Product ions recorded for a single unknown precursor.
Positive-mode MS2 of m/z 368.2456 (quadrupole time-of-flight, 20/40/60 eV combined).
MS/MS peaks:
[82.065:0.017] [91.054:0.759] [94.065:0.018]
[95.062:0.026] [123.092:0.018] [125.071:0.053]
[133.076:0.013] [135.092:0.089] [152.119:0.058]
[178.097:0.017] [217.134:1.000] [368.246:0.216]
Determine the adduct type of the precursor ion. [M+H]+. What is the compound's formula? C21H29N5O. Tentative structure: C1C(CNC(=O)N2CCC(c3cnn(C)c3)C2)CCN1Cc1ccccc1. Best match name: N-[(1-benzylpyrrolidin-3-yl)methyl]-3-(1-methyl-1H-pyrazol-4-yl)pyrrolidine-1-carboxamide.
